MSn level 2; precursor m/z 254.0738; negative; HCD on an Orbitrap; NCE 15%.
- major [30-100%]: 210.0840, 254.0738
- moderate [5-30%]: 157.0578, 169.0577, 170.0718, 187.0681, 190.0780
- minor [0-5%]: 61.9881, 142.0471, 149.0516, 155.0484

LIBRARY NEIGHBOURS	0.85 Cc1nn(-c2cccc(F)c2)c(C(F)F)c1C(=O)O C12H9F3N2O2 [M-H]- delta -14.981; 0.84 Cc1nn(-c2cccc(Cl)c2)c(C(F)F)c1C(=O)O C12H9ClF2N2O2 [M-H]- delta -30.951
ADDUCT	[M-H]-
FORMULA	C11H11F2N3O2
FRAGMENTS	210.0840 C10H10F2N3-, 190.0780 C10H9FN3-, 170.0718 C10H8N3-
GROUPS	carboxylic acid, pyridine, pyrazole
SMILES	OC(=O)Cn1nc(C)c2c(C(F)F)cc(C)nc21
